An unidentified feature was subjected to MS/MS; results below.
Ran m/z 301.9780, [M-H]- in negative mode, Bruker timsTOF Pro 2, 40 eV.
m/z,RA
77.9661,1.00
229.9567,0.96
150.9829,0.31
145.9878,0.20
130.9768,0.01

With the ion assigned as [M-H]-, the free molecule has mass 301.9780 + 1.0073 = 302.9853.
Elemental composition C8H8F3NO4S2 (+2.0 ppm, RDBE 4), picked from 57 formulas within 10 ppm.
Product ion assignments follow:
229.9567 C5H3F3NO2S2-, loss of C3H4O2
150.9829 C5H2F3S-, loss of C3H5NO4S
77.9661 NO2S-, loss of C8H7F3O2S
These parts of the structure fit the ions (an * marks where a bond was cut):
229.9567 *NS(=O)(=O)c1ccc(C(F)(F)F)s1
150.9829 *c1ccc(C(F)(F)F)s1
77.9661 *NS(*)(=O)=O
Annotated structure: 3-[5-(trifluoromethyl)thiophene-2-sulfonamido]propanoic acid (C8H8F3NO4S2), O=C(O)CCNS(=O)(=O)c1ccc(C(F)(F)F)s1
